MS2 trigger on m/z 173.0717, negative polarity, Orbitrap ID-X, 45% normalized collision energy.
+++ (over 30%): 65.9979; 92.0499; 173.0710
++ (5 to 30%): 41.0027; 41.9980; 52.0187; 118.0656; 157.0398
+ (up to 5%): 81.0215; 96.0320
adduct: [M-H]-
neutral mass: 174.0793
candidate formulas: C10H10N2O (-1.9 ppm)
formula: C10H10N2O
precursor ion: C10H9N2O-
class: Organoheterocyclic compounds > Azolines > Pyrazolines
np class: Alkaloids; Anthranilic acid alkaloids
smiles: CC1=NN(c2ccccc2)C(=O)C1
name: edaravone
reported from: Homo sapiens
